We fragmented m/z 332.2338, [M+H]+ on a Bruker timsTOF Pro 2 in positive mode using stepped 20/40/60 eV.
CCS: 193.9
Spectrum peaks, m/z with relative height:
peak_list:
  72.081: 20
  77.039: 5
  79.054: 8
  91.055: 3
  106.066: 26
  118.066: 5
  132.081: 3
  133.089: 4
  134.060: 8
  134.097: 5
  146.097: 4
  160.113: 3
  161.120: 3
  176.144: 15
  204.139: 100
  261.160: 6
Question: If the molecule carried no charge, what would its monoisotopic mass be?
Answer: 331.2260
Question: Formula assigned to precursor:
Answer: C19H30N3O2+
Question: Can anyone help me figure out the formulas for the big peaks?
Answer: 261.160 C15H21N2O2+; 204.139 C13H18NO+; 176.144 C12H18N+; 134.060 C8H8NO+; 118.066 C8H8N+; 106.066 C7H8N+; 77.039 C6H5+; 72.081 C4H10N+
Question: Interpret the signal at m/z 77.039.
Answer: C6H5+
Question: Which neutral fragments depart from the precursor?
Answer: C4H9N (pyrrolidine) to 261.160
Question: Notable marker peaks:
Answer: 77.039 = phenyl
Question: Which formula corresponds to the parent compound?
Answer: C19H29N3O2
Question: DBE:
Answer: 7
Question: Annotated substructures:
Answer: amide; aniline nitrogen; benzene ring; pyrrolidine
Question: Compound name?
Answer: 2-methyl-3-[(3-methylbutan-2-yl)amino]-N-[2-oxo-2-(pyrrolidin-1-yl)ethyl]benzamide
Question: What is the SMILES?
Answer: Cc1c(NC(C)C(C)C)cccc1C(=O)NCC(=O)N1CCCC1
